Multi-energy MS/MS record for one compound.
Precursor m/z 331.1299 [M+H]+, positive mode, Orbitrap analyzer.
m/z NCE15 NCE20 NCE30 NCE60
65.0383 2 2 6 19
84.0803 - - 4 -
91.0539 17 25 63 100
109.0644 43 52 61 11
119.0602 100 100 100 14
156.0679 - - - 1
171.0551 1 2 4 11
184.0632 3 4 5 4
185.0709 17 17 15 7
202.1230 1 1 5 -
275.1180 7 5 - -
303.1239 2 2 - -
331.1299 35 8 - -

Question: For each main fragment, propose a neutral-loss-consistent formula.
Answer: 171.0551 C10H7N2O+, 91.0539 C7H7+
Question: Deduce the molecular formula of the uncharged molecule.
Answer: C18H14N6O
Question: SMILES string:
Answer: Cc1ccc(-n2nnc(C(=O)Nc3cccc4ncccc34)n2)cc1
